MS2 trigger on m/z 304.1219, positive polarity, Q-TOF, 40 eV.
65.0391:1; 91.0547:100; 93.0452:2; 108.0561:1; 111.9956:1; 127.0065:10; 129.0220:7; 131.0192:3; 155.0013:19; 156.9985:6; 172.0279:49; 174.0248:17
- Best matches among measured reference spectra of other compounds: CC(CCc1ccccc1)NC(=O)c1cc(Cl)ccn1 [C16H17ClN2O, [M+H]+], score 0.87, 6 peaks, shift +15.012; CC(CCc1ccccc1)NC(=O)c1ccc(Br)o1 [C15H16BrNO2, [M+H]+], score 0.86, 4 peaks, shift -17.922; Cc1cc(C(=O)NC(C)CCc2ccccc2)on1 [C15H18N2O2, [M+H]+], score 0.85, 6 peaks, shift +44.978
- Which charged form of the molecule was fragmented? [M+H]+
- What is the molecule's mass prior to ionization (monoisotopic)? 303.1138
- Candidate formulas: C16H18ClN3O (+2.6 ppm), C14H22FNOS2 (+6.4 ppm), C9H15ClFN9 (+7.7 ppm), C10H23Cl2N3O3 (+9.8 ppm), C11H20F3NO3S (+10.0 ppm); 36 CHNOPSFCl formulas within 10 ppm
- Give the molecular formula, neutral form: C16H18ClN3O
- Peaks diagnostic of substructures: 91.0547 = benzyl/tropylium
- Substructures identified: amide, benzene ring, pyridine, aryl chloride
- Identify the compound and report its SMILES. CC(CCc1ccccc1)Nc1ncc(C(N)=O)cc1Cl
- What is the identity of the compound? 5-chloro-6-[(4-phenylbutan-2-yl)amino]pyridine-3-carboxamide
